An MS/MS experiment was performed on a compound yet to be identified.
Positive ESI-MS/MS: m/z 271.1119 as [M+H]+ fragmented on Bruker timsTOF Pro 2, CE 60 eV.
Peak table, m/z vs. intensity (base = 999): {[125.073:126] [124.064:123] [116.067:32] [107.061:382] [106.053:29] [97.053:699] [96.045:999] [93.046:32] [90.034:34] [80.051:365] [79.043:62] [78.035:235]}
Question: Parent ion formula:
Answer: C12H19N2O3S+
Question: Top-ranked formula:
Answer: C12H18N2O3S
Question: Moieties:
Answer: aniline nitrogen, sulfonamide, pyridine
Question: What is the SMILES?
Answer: Cc1cc(NS(=O)(=O)CCC2(C)CC2)c[nH]c1=O
